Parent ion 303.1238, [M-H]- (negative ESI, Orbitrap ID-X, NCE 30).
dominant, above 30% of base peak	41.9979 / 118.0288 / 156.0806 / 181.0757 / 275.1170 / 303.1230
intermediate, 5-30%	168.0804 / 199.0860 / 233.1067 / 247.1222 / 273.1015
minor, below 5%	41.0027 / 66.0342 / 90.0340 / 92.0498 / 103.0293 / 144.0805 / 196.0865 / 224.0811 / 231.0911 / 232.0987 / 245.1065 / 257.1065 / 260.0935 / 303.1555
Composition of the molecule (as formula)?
C18H16N4O
Q: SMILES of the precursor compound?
Cc1ccc2nc(C)c(C(=O)NN=Cc3cccnc3)cc2c1
